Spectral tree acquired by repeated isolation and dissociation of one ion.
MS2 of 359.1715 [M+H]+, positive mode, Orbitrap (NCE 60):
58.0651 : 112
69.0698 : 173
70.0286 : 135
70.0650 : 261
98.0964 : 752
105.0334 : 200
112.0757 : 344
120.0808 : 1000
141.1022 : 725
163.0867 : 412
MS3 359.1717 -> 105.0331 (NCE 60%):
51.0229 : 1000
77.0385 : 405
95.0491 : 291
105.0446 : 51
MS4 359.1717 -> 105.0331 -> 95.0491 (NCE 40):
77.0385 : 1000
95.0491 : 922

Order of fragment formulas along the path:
C18H23N4O4+ -(C11H18N4O3)-> C7H5O+
What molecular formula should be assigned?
C18H22N4O4
Output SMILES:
CCC1(CC)NC(=O)N(CC(=O)Nc2ccc3c(c2)C(=O)NCC3)C1=O
